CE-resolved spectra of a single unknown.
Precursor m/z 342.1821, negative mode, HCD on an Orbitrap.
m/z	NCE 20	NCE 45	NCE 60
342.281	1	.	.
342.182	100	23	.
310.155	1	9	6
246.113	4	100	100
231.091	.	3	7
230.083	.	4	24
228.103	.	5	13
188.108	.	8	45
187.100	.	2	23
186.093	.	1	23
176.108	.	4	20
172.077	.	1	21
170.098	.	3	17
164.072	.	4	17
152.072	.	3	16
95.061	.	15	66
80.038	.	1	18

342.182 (C19H24N3O3-) rules the low-energy spectrum, and 246.113 (C14H16NO3-) rules the high-energy one.
ADDUCT: [M-H]-
FRAGMENTS: 246.113 C14H16NO3-, 230.083 C13H12NO3-, 228.103 C14H14NO2-, 188.108 C12H14NO-, 187.100 C12H13NO-, 186.093 C12H12NO-, 176.108 C11H14NO-, 172.077 C11H10NO-
FORMULA: C19H25N3O3
SMILES: C1(C)(C)CC(=O)C2=C(C1)NC(C)=C(C(=O)OC)C2c1cnn(C)c1C
